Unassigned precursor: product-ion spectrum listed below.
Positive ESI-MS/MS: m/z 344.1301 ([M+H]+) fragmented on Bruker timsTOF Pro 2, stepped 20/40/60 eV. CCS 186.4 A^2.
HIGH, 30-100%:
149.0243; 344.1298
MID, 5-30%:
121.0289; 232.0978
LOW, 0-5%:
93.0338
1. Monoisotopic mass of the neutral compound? 343.1220
2. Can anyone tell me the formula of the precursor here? C19H19FNO4+
3. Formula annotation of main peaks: 121.0289 C7H5O2+
4. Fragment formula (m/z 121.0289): C7H5O2+
5. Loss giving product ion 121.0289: C12H14FNO2
6. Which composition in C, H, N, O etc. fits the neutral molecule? C19H18FNO4
7. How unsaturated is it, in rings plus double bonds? 11
8. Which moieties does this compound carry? carboxylic acid, amide, benzene ring, piperidine, aryl fluoride
9. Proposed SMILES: O=C(O)c1cccc(C(=O)N2CCC(Oc3ccc(F)cc3)CC2)c1
